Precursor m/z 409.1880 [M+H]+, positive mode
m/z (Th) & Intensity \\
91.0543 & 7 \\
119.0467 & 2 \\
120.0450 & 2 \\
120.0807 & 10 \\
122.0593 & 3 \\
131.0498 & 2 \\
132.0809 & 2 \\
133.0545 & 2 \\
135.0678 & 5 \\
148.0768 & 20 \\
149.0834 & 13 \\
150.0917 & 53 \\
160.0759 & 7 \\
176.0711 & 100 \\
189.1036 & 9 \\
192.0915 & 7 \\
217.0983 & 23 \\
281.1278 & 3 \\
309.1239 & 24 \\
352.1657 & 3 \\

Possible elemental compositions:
C22H24N4O4 (+2.4 ppm), C12H22F2N10O4 (+3.4 ppm), C12H25ClF4N8O (+7.7 ppm), C19H26ClFN6O (-8.2 ppm); 128 CHNOPSFCl formulas within 10 ppm
What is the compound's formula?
C22H24N4O4
Assigned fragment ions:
309.1239 C18H17N2O3+; 217.0983 C12H13N2O2+; 176.0711 C10H10NO2+; 150.0917 C9H12NO+; 148.0768 C9H10NO+
SMILES:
CN1CCOc2ccc(C(=O)NCc3ccc(C(=O)N4CCNC(=O)C4)cc3)cc21
Which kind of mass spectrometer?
Bruker timsTOF Pro 2
Which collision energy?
40 eV
Collision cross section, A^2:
195.0
